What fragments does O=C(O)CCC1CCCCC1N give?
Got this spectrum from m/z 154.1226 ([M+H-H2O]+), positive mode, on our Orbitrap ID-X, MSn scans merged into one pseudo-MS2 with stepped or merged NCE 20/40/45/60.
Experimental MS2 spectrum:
minor [<5%] | 51.0229; 77.0384; 109.1010; 137.0960; 95.0490; 41.0385
moderate [5-30%] | 67.0540; 91.0541; 55.0541; 65.0385; 93.0697; 119.0855
major [>30%] | 154.1225; 95.0853
